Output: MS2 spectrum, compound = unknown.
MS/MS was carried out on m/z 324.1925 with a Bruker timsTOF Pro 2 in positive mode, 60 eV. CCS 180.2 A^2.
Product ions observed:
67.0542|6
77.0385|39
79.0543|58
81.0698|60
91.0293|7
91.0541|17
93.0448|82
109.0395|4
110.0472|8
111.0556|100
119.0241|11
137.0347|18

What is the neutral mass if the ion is [M+H]+? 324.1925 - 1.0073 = 323.1852 Da.
For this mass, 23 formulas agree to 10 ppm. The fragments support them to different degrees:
C17H21N7 -1.9 ppm, 95%
C16H25N3O4 +2.2 ppm, 100%
C14H22FN7O -5.5 ppm, 100%
Equal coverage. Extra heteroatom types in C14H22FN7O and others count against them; C16H25N3O4 stands (+2.2 ppm, RDBE 6).
Identify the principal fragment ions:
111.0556 C5H7N2O+, loss of C11H19NO3
93.0448 C5H5N2+, loss of C11H21NO4
81.0698 C6H9+, loss of C10H17N3O4
79.0543 C6H7+, loss of C10H19N3O4
77.0385 C6H5+, loss of C10H21N3O4
Fragment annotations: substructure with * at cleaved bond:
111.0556 *Nc1cccnc1O*
93.0448 *Nc1cccnc1*
Best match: CCOc1ncccc1NC(=O)N(C)C1(CCO)CCOCC1 [C16H25N3O4]
